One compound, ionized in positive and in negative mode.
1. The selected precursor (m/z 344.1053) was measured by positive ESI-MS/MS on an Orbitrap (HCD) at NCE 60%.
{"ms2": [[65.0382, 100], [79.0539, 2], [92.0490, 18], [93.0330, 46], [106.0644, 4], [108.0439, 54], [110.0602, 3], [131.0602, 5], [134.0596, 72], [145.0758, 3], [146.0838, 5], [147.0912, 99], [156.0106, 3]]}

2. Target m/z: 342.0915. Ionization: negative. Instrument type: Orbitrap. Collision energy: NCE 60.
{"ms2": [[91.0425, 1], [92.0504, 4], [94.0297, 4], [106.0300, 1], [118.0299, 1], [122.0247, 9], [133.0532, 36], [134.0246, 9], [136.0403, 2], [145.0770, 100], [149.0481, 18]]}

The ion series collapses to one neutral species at 343.0980 from 344.1053 as [M+H]+, 343.0988 from 342.0915 as [M-H]-.
{"formula": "C17H17N3O3S", "fragments": "from the [M-H]- precursor, 145.0770 C9H9N2-; 133.0532 C8H7NO-; 92.0504 C6H6N-", "smiles": "O=S(=O)(c1ccc(NC(C)=O)cc1)n1cnc2cc(C)c(C)cc21"}
